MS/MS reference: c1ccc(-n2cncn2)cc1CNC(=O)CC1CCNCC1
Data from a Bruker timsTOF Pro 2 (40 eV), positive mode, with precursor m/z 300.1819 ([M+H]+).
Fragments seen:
high (>30%) at m/z 82.065 126.092 158.072.
mid (5-30%) at m/z 83.049 175.098 283.156.
low (<5%) at m/z 80.050.
CCS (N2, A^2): 165.8
